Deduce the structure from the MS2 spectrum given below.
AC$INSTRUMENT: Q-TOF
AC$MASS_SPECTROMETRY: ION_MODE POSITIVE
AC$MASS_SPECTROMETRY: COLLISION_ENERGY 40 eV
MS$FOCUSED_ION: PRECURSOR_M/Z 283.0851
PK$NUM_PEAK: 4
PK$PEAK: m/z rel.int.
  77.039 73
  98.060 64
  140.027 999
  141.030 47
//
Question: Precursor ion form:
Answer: [M+H]+
Question: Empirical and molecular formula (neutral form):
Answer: C13H15ClN2O3
Question: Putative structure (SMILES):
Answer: c1ccc(NCC(=O)NC2CC(C(=O)O)C2)c(Cl)c1
